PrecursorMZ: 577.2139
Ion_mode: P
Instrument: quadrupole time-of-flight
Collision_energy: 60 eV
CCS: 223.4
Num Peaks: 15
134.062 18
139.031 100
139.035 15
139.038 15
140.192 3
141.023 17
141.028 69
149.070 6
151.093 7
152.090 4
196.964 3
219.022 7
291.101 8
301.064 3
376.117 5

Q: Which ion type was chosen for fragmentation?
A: [2M+H]+
Q: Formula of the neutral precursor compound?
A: C16H17ClN2O
Q: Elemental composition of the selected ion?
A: C32H35Cl2N4O2+
Q: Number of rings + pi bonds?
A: 9
Q: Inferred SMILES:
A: Cc1ccc(CNCc2cccc(C(N)=O)c2)cc1Cl
Q: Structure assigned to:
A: 3-({[(3-chloro-4-methylphenyl)methyl]amino}methyl)benzamide
